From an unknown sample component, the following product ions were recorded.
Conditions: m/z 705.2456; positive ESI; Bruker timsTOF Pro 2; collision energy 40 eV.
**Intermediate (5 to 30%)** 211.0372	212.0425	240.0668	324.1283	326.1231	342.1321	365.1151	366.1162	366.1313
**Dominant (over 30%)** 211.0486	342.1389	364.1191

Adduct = [2M+Na]+
Formula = C16H23NO5S
Smiles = CC(C)C(CNS(=O)(=O)c1ccc2c(c1)CC(C)(C)O2)C(=O)O
